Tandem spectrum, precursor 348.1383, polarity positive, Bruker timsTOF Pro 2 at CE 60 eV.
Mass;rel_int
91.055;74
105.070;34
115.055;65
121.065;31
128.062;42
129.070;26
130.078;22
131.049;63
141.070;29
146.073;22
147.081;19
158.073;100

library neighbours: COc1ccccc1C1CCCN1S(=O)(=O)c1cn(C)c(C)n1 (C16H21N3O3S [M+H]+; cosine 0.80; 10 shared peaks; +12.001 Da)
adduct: [M+H]+
neutral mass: 347.1304
candidate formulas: C17H21N3O3S (+1.9 ppm), C15H26NO4PS (-2.9 ppm), C14H19F2N3O5 (+5.0 ppm), C10H21F3N5O3P (-6.9 ppm); 71 CHNOPSFCl formulas within 10 ppm
formula: C17H21N3O3S
groups: amide, methoxy, benzene ring
smiles: CCc1nnc(NC(=O)C2(c3ccccc3OC)CCOCC2)s1
name: N-(5-ethyl-1,3,4-thiadiazol-2-yl)-4-(2-methoxyphenyl)oxane-4-carboxamide
